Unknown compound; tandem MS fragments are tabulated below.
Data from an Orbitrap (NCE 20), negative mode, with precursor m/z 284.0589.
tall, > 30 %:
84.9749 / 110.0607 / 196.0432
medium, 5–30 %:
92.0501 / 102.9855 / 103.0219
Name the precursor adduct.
[M-H]-
Monoisotopic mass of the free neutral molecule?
285.0671
Parent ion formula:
C12H14NO5S-
What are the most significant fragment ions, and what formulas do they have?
196.0432 C9H10NO2S-, 110.0607 C6H8NO-, 84.9749 C3HOS-
What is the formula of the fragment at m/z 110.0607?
C6H8NO-
Which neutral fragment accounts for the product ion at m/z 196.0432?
C3H4O3
Formula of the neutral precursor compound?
C12H15NO5S
Anyone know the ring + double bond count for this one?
6
Which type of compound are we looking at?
Organic acids and derivatives > Carboxylic acids and derivatives > Amino acids, peptides, and analogues
Which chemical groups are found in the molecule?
carboxylic acid, lactam, alcohol, thioether
Please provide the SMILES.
CC(O)C1C(=O)N2C(C(=O)O)=C(C3CCCO3)SC12
Name:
faropenem
